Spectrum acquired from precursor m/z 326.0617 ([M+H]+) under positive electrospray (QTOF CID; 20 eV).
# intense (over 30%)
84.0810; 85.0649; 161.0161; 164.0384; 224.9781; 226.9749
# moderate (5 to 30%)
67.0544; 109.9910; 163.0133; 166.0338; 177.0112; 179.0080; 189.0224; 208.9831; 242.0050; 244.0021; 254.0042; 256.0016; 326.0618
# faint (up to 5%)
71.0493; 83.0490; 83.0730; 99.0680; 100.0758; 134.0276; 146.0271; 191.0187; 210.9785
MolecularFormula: C15H16ClNO3S
Write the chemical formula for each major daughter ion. 224.9781 C10H6ClO2S+, 164.0384 C5H10NO3S+, 84.0810 C5H10N+
In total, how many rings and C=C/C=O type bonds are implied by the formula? 8
Contained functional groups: sulfonamide; benzene ring; aryl chloride
Any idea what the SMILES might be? O=S(=O)(NCC1CCCO1)c1ccc(Cl)c2ccccc12
